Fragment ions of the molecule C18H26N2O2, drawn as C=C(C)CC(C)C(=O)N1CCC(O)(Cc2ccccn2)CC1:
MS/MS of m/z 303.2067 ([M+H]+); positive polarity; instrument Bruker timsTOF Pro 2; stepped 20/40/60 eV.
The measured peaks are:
83.0867 12; 117.0584 15; 130.0662 19; 131.0739 23; 143.0738 12; 144.0815 12; 146.0973 81; 158.0973 77; 175.1239 36; 210.1498 30; 285.1965 100; 303.2077 85
